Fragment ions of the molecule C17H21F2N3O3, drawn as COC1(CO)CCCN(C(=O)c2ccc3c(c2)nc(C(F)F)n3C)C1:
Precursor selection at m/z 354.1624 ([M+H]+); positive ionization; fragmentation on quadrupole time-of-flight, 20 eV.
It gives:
#1 96.0813 : 8
#2 209.0524 : 100
#3 304.1266 : 3
#4 322.1366 : 54
#5 354.1628 : 26
